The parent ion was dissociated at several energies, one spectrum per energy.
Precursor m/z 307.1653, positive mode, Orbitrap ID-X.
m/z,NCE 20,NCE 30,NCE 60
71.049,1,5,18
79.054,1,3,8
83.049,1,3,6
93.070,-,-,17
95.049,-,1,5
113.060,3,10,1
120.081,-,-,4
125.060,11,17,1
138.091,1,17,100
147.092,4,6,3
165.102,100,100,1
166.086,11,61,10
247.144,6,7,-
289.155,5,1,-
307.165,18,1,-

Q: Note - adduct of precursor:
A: [M+H]+
Q: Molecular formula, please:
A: C16H22N2O4
Q: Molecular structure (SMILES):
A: N(C(=O)c1ccc(C(C)C)cn1)C1(CC(=O)O)CCOCC1
